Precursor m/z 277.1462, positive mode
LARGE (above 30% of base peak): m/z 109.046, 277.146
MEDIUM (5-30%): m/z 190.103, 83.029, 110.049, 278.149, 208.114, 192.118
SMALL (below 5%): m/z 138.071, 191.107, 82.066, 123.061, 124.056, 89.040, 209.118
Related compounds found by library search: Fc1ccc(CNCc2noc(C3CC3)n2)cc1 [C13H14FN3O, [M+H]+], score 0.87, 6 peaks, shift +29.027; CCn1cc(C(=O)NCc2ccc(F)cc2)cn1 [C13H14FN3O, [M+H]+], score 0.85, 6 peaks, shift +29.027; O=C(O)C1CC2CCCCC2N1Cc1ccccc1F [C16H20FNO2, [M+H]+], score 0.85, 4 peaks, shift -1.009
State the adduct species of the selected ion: [M+H]+
Monoisotopic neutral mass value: 276.1386
Anyone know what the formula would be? C14H17FN4O
Fingerprint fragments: 109.046 = fluorobenzyl
Any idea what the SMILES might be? C(n1ccnn1)C1(O)CCN(Cc2cccc(F)c2)C1
Identity: 1-[(3-fluorophenyl)methyl]-3-[(1H-1,2,3-triazol-1-yl)methyl]pyrrolidin-3-ol
Which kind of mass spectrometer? Bruker timsTOF Pro 2
Energy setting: stepped 20/40/60 eV
CCS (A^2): 159.3
